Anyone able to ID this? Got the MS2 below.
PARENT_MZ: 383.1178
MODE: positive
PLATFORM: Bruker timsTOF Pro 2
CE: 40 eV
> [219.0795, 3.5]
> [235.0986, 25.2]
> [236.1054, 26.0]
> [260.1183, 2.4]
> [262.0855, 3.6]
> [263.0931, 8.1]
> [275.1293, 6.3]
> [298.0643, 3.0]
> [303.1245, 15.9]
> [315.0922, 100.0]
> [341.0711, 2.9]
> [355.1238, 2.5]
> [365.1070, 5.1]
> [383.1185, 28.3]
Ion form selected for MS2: [M+H]+
Product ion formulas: 365.1070 C19H17N4O2S+, 315.0922 C15H15N4O2S+, 303.1245 C18H15N4O+, 298.0643 C15H12N3O2S+, 275.1293 C17H15N4+, 263.0931 C15H11N4O+, 235.0986 C14H11N4+
Molecular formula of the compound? C19H18N4O3S
Note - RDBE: 13
Notes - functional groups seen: amide; aniline nitrogen; benzene ring; pyrimidine
Predicted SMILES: c1c(NC(=O)C2CC2)cccc1Nc1ncnc2ccc(S(C)(=O)=O)cc12
